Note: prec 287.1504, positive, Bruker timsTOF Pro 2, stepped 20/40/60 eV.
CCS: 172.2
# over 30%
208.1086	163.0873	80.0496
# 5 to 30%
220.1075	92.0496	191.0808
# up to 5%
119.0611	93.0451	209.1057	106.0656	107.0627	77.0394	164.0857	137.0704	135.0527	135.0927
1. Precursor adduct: [M+H]+
2. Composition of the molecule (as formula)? C15H18N4O2
3. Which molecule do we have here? 4-(morpholin-4-yl)-N-[(1H-pyrrol-2-yl)methyl]pyridine-2-carboxamide
4. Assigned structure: O=C(NCc1ccc[nH]1)c1cc(N2CCOCC2)ccn1
